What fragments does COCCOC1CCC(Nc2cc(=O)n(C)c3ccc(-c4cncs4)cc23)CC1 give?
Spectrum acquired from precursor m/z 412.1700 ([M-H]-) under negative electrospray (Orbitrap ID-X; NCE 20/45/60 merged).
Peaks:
412.168 100 (C22H26N3O3S-)
282.070 32 (C15H12N3OS-)
256.054 24 (C13H10N3OS-)
336.116 9
267.045 7
214.045 6 (C11H8N3S-)
